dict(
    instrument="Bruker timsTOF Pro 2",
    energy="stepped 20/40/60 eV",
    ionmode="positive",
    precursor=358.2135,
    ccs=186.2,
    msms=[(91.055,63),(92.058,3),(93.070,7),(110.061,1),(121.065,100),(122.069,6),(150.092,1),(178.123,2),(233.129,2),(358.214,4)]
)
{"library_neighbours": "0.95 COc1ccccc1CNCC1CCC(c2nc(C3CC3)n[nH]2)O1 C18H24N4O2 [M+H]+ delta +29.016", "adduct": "[M+H]+", "candidate_formulas": "C20H27N3O3 (+2.7 ppm), C17H31ClF3NO (+4.5 ppm), C14H32ClN3O5 (+8.9 ppm); 41 CHNOPSFCl formulas within 10 ppm", "formula": "C20H27N3O3", "name": "1-cyclopropyl-3-[(3,5-diethyl-1,2-oxazol-4-yl)methyl]-1-[(2-methoxyphenyl)methyl]urea", "smiles": "CCc1noc(CC)c1CNC(=O)N(Cc1ccccc1OC)C1CC1"}
